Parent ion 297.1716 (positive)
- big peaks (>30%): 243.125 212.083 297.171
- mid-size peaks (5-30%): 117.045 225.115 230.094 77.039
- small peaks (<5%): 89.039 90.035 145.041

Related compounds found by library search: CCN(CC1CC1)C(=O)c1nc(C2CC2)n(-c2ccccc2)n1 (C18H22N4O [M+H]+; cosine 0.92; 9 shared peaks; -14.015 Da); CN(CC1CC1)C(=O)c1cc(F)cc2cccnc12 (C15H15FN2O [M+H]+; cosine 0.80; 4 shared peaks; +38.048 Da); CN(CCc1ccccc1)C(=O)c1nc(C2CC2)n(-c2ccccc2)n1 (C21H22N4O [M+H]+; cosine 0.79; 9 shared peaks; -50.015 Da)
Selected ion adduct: [M+H]+
Neutral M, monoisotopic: 296.1637
Formula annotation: C17H20N4O
Main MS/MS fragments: 243.125 C13H15N4O+, 225.115 C13H13N4+, 212.083 C12H10N3O+, 77.039 C6H5+
Class-specific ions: 77.039 = phenyl
State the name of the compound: 5-cyclopropyl-N-(cyclopropylmethyl)-N-methyl-1-phenyl-1H-1,2,4-triazole-3-carboxamide
2D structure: n1c(C(=O)N(C)CC2CC2)nc(C2CC2)n1-c1ccccc1
Which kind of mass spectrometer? Bruker timsTOF Pro 2
Energy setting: stepped 20/40/60 eV
Collision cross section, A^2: 173.8
